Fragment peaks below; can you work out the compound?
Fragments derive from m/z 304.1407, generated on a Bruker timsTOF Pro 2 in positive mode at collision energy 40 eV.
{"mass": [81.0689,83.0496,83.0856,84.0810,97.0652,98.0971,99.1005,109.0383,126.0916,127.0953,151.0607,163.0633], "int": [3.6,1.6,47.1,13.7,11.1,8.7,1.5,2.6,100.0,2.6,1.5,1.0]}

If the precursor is [M+H]+, then M = 304.1407 - 1.0073 = 303.1334 Da.
Formula: C14H17N5O3, +0.9 ppm, RDBE 9 (one of 29 candidates at 10 ppm).
Fragments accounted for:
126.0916 C7H12NO+, loss of C7H6N4O2
98.0971 C6H12N+, loss of C8H6N4O3
97.0652 C6H9O+, loss of C8H9N5O2
84.0810 C5H10N+, loss of C9H8N4O3; tetrahydropyridinium (piperidine type)
83.0856 C6H11+, loss of C8H7N5O3
All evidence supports C14H17N5O3 with the connectivity COc1cnc(-c2noc(C(=O)N3CCC(C)CC3)n2)cn1.
